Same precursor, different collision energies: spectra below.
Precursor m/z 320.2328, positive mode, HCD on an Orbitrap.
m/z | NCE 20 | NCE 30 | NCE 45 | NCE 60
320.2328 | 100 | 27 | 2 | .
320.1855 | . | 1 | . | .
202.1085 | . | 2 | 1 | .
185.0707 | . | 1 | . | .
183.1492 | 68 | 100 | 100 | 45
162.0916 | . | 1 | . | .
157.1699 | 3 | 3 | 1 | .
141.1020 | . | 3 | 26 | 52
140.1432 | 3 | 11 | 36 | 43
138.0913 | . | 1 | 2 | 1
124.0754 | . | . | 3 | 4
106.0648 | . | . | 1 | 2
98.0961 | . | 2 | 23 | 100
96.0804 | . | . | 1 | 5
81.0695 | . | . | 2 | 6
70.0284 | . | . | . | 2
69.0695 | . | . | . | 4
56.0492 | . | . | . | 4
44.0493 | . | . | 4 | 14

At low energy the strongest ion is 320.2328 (C18H30N3O2+), but at high energy 98.0961 (C6H12N+) outgrows it.
Adduct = [M+H]+
Formula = C18H29N3O2
Smiles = CC(C)N1CCC(CNC(=O)NCCOc2ccccc2)CC1
